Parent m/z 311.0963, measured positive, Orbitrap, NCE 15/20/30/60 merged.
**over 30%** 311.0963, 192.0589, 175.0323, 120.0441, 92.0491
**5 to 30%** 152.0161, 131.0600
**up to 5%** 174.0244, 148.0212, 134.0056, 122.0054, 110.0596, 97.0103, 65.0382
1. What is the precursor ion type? [M+H]+
2. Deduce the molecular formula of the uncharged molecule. C16H14N4OS
3. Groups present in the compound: amide; pyridine; thiophene
4. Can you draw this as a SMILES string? O=C(Cc1cccnc1)NCc1nccnc1-c1ccsc1
